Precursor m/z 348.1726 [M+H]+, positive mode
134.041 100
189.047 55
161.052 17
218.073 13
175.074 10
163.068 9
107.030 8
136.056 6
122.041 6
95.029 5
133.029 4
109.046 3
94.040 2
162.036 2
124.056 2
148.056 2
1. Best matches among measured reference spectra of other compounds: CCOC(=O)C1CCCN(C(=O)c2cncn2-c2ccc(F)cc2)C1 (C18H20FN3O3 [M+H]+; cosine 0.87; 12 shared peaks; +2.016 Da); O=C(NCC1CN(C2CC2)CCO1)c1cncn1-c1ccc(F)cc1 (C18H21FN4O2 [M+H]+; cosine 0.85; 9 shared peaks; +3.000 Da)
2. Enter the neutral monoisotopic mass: 347.1645
3. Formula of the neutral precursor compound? C18H22FN3O3
4. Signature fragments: 109.046 = fluorobenzyl
5. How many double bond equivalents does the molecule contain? 9
6. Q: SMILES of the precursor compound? COCC1CN(C(=O)c2cncn2-c2ccc(F)cc2)CC(C)(C)O1
7. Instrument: Bruker timsTOF Pro 2
8. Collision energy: 60 eV
9. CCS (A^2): 181.6
